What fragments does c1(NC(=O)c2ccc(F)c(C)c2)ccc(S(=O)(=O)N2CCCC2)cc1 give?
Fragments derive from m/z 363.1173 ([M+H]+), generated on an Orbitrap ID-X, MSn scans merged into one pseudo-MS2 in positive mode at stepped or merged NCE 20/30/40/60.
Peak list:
above 30% of base peak:
137.0396 [C8H6FO+],228.0821 [C14H11FNO+],109.0448 [C7H6F+],83.0291,65.0385,292.0440 [C14H11FNO3S+],70.0649 [C4H8N+]
5-30%:
137.0508
